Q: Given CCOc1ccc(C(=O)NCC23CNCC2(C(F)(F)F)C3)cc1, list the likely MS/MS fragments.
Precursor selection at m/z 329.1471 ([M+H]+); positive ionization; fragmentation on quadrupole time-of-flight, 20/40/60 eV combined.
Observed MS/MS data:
high (>30%)	121.0290, 149.0605
mid (5-30%)	93.0337, 329.1475
low (<5%)	65.0388, 164.0688
